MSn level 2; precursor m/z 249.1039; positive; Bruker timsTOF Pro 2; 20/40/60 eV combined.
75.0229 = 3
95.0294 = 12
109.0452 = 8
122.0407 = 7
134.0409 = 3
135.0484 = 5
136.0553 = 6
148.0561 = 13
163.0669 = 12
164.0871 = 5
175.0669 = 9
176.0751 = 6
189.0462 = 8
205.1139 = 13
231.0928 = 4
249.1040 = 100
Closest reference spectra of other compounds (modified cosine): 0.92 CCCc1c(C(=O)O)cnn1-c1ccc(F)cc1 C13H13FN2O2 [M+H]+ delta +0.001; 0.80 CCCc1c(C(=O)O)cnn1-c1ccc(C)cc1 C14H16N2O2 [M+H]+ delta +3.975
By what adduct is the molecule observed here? [M+H]+
Candidate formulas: C15H17ClO (-0.7 ppm), C13H13FN2O2 (+2.1 ppm), C10H14F2N2O3 (-2.5 ppm), C11H18FO3P (-4.6 ppm); 17 CHNOPSFCl formulas within 10 ppm
Which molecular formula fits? C13H13FN2O2
What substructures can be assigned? carboxylic acid; benzene ring; pyrazole; aryl fluoride
Report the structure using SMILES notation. c1(-n2ncc(C(=O)O)c2CCC)cccc(F)c1
